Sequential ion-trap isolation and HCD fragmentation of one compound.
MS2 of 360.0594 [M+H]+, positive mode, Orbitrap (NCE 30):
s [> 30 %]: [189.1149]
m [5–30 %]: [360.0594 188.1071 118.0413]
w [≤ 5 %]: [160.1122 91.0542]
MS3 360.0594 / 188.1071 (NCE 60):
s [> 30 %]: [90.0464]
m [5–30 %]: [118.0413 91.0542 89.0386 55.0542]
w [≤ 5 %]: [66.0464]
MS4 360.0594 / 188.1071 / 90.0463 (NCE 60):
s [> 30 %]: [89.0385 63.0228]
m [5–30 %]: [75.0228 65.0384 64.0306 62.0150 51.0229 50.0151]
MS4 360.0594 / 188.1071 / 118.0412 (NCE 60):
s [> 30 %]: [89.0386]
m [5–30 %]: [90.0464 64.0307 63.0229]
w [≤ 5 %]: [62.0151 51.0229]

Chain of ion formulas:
C18H19BrNO2+, minus C6H5BrO gives C12H14NO+, minus C5H8NO gives C7H6+
C18H19BrNO2+, minus C6H5BrO gives C12H14NO+, minus C4H8N gives C8H6O+
FORMULA	C18H18BrNO2
NAME	1-{4-[(4-bromophenoxy)methyl]benzoyl}pyrrolidine
SMILES	O=C(c1ccc(COc2ccc(Br)cc2)cc1)N1CCCC1
